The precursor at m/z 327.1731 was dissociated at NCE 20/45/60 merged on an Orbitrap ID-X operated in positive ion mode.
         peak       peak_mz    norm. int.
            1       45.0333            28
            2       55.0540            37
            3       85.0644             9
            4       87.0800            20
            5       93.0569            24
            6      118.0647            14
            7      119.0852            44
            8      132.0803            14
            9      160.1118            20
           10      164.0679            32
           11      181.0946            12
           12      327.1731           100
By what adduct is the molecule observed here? [M+H]+
Neutral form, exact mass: 326.1664
What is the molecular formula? C16H26N2O3S
RDBE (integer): 5
Structural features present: methoxy; sulfonamide; pyridine; pyrrolidine
Annotated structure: C1CCN(S(=O)(=O)CC(C)COC)C1CCc1ccccn1
